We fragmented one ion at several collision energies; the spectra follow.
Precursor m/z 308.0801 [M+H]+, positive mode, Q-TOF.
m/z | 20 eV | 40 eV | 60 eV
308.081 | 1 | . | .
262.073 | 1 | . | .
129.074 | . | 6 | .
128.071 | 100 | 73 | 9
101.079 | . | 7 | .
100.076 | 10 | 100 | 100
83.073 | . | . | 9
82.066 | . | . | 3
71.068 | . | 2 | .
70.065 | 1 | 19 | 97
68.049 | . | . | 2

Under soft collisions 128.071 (C6H10NO2+) leads; under hard collisions 100.076 (C5H10NO+) leads.
Fragmentation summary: 128.071 C6H10NO2+, 100.076 C5H10NO+, 70.065 C4H8N+
Give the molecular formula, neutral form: C14H14ClN3O3
Deduced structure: C1CCC(C(=O)O)N1Cc1nc(-c2cccc(Cl)c2)no1
